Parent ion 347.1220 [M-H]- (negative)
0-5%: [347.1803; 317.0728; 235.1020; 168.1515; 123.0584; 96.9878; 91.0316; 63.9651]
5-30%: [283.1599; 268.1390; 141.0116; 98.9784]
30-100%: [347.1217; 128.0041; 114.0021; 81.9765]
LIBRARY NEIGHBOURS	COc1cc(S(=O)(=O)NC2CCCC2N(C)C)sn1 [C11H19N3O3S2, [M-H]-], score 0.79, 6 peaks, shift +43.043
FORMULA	C13H24N4O3S2
FRAGMENTS	317.0728 C11H17N4O3S2-, 128.0041 C4H4N2OS-, 114.0021 C4H4NOS-, 98.9784 C3HNOS-, 81.9765 C3NS-
SMILES	COc1cc(S(=O)(=O)NC(C)CCN2CCN(C)CC2)sn1
INSTRUMENT	Bruker timsTOF Pro 2
COLLISION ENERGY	40 eV
CCS	181.8
